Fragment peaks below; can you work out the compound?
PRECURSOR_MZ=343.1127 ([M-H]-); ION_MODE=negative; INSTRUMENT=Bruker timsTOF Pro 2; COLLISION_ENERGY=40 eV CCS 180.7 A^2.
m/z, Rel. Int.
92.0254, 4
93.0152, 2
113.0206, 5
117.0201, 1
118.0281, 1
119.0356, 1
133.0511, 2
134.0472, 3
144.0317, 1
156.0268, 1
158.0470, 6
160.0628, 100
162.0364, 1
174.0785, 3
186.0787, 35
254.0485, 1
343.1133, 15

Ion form [M-H]-; neutral M computed as 343.1127 + 1.0073 = 344.1200.
Of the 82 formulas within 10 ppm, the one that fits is C16H14F2N6O (+0.8 ppm, RDBE 12).
The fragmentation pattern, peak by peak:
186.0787 C9H8N5-, loss of C7H5F2NO
160.0628 C7H6N5-, loss of C9H7F2NO
158.0470 C7H4N5-, loss of C9H9F2NO
134.0472 C5H4N5-, loss of C11H9F2NO; deprotonated adenine
113.0206 C6H3F2-, loss of C10H10N6O
For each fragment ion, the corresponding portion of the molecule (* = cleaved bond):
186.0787 *CCN(CC*)c1ncnc2nc[nH]c12
134.0472 *N(*)c1ncnc2nc[nH]c12
113.0206 *c1ccc(F)cc1F
We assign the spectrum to 6-[4-(2,4-difluorobenzoyl)piperazin-1-yl]-7H-purine, formula C16H14F2N6O, SMILES O=C(c1ccc(F)cc1F)N1CCN(c2ncnc3nc[nH]c23)CC1.
